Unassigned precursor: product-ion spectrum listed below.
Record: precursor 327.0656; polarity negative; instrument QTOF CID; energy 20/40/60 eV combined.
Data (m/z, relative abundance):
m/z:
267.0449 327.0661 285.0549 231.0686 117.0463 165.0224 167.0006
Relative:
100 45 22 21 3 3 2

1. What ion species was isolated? [M-H]-
2. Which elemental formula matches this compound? C16H13ClN4O2
3. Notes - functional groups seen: amide, benzene ring, pyrazole, aryl chloride
4. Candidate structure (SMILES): c1cc(Cl)cc(NC(C)=O)c1NC(=O)c1cccc2cn[nH]c12
5. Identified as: N-(4-chloro-2-acetamidophenyl)-1H-indazole-7-carboxamide
